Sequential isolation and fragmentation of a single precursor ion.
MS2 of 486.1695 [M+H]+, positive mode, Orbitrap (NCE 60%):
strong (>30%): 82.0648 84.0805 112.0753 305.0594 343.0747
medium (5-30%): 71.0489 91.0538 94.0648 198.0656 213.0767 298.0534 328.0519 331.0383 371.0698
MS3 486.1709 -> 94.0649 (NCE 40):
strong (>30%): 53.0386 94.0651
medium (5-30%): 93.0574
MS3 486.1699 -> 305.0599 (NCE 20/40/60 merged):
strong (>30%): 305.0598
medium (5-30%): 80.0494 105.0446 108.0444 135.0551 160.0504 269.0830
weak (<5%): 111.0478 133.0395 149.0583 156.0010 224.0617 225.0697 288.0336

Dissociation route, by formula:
C24H26ClFN5O3+ -(C18H18ClFN4O3)-> C6H8N+
C24H26ClFN5O3+ -(C10H15NO2)-> C14H11ClFN4O+
Which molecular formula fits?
C24H25ClFN5O3
Compound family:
Benzodiazines
Structure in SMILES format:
CN(C)CC=CC(=O)Nc1cc2c(Nc3ccc(F)c(Cl)c3)ncnc2cc1OC1CCOC1
Compound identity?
Afatinib
